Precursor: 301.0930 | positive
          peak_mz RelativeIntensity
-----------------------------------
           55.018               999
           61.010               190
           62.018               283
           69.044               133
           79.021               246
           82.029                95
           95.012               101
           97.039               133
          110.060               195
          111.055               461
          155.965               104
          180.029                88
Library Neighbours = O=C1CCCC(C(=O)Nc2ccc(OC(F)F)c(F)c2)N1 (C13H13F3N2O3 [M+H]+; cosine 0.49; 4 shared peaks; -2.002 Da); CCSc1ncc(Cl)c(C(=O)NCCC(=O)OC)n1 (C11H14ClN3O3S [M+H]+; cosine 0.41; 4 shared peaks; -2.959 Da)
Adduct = [M+H]+
Neutral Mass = 300.0859
Candidate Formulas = C14H12N4O4 (-0.4 ppm), C11H16ClF3N2O2 (+1.6 ppm), C16H19Cl2F (+3.1 ppm), C11H13FN4O5 (-4.2 ppm), C8H21N4O2PS2 (+4.6 ppm); 24 CHNOPSFCl formulas within 5 ppm
Formula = C14H12N4O4
Smiles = Cc1noc(C2CN(C(=O)c3cc(-c4ccco4)on3)C2)n1
Instrument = Orbitrap ID-X
Collision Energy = NCE 60%
